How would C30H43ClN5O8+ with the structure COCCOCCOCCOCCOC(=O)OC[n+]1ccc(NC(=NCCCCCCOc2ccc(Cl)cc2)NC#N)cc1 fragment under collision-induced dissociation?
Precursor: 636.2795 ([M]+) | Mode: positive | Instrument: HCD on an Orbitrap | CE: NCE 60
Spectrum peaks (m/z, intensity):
Intense (>30%):
59.0490; 120.0555
Moderate (5-30%):
55.0541; 95.0602; 103.0751; 132.0556
Faint (<5%):
125.0707; 145.0510
